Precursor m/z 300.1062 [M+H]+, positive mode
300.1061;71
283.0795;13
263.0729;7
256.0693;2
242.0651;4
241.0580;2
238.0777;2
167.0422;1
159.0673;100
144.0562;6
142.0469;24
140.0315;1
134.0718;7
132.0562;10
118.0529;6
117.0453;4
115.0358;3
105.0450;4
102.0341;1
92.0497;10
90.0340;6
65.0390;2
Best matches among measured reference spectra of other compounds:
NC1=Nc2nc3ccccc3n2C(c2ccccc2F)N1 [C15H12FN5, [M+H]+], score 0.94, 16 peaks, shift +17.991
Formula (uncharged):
C15H11F2N5
Label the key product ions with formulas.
283.0795 C15H9F2N4+, 159.0673 C8H7N4+, 142.0469 C7H6F2N+
What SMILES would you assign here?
NC1=Nc2nc3ccccc3n2C(c2ccc(F)cc2F)N1
Instrument:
Bruker timsTOF Pro 2
CE:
20/40/60 eV combined
Collision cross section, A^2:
161.4
